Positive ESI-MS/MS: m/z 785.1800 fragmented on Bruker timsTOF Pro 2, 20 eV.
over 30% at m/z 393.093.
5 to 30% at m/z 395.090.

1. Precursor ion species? [2M+H]+
2. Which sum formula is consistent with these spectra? C18H15ClF2N4O2
